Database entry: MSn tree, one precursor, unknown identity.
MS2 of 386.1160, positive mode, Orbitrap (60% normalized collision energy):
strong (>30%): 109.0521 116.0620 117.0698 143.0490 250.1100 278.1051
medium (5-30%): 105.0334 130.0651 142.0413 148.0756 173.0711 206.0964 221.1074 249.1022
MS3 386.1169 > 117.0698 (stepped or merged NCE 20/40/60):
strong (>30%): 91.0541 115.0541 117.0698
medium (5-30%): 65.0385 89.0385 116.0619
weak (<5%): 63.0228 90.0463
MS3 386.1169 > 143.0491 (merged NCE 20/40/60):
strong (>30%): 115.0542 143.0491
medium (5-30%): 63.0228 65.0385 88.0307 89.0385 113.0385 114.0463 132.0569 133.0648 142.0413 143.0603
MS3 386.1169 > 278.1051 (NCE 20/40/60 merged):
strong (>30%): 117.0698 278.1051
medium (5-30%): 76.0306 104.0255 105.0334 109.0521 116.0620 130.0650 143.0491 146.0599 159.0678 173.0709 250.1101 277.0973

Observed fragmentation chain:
C19H20N3O4S+ -(C9H13N3O3S)-> C10H7O+
C19H20N3O4S+ -(C2H6NO2S)-> C17H14N2O2+
Adduct: [M+H]+
Formula: C19H19N3O4S
Smiles: O=S(=O)(c1ccc(C(=O)NCc2ccnc(-c3ccco3)c2)cc1)N(C)C
Name: 4-(dimethylsulfamoyl)-N-{[2-(furan-2-yl)pyridin-4-yl]methyl}benzamide
